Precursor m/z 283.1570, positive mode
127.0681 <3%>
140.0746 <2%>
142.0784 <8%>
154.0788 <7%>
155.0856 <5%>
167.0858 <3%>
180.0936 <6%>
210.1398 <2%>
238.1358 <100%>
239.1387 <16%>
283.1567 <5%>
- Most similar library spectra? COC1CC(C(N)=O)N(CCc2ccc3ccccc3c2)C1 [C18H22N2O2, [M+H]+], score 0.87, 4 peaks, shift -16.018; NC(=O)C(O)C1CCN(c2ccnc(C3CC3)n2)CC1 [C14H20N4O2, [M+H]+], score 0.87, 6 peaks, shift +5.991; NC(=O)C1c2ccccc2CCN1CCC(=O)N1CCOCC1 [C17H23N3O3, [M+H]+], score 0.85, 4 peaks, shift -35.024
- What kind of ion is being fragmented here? [M+H]+
- Formula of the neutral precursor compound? C13H19FN4O2
- Assign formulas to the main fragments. 238.1358 C12H17FN3O+, 154.0788 C7H9FN3+, 142.0784 C6H9FN3+
- Neutral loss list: CH3NO (formamide (or NH3 + CO)) to 238.1358
- Functional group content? amide; alcohol; piperidine; pyrimidine; aryl fluoride
- In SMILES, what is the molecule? CCc1ncnc(N2CCC(C(O)C(N)=O)CC2)c1F
- Give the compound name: 2-[1-(6-ethyl-5-fluoropyrimidin-4-yl)piperidin-4-yl]-2-hydroxyacetamide
- MS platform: Bruker timsTOF Pro 2
- Which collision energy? 40 eV
- Collision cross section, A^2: 164.7
